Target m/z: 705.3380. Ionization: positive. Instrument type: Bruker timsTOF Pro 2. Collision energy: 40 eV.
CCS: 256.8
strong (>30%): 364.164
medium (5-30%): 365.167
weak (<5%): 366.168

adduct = [2M+Na]+
formula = C19H23N3O3
fragments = 364.164 C19H23N3NaO3+
